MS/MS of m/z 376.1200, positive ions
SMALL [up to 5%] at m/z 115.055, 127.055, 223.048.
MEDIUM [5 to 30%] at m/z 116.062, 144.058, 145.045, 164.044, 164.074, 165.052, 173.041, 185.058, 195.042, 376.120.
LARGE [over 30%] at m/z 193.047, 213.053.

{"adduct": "[M+H]+", "candidate_formulas": "C17H20F3NO3S (+3.0 ppm), C10H23FN5O5PS (-3.8 ppm), C18H13F4N5 (+5.4 ppm), C13H27Cl2N3O3S (-6.1 ppm), C17H26ClNO2S2 (+9.0 ppm); 106 CHNOPSFCl formulas within 10 ppm", "formula": "C17H20F3NO3S", "groups": "amide, sulfone, benzene ring, trifluoromethyl", "smiles": "CCN(C(=O)C1CC1c1ccccc1C(F)(F)F)C1CCS(=O)(=O)C1", "instrument": "Bruker timsTOF Pro 2", "collision_energy": "20/40/60 eV combined", "ccs": "179.4"}
